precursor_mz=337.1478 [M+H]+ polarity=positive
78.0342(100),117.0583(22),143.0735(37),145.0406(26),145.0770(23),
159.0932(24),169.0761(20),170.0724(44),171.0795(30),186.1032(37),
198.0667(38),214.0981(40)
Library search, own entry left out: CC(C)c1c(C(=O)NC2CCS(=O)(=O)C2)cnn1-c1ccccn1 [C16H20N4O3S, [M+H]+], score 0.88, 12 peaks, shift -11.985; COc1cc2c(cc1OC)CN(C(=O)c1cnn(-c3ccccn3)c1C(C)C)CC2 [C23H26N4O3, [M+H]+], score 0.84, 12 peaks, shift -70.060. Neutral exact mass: 336.1398. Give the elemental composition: C16H18F2N4O2. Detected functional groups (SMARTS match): amide; pyridine; morpholine; pyrazole. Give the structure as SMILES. CC(C)c1c(C(=O)N2CCOC(F)(F)C2)cnn1-c1ccccn1. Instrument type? Bruker timsTOF Pro 2. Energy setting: 60 eV. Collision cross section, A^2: 175.4.
